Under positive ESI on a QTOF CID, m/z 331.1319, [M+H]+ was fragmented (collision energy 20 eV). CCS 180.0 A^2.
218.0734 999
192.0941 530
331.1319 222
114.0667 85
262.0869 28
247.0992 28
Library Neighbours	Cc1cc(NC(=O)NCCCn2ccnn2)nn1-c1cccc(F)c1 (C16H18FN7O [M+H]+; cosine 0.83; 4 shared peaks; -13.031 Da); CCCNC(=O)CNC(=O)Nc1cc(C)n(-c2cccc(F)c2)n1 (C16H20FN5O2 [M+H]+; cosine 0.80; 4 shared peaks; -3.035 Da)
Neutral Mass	330.1241
Formula	C15H15FN6O2
Fragments	218.0734 C11H9FN3O+, 192.0941 C10H11FN3+, 114.0667 C4H8N3O+
Smiles	Cc1nc(CNC(=O)Nc2cc(C)n(-c3cccc(F)c3)n2)no1
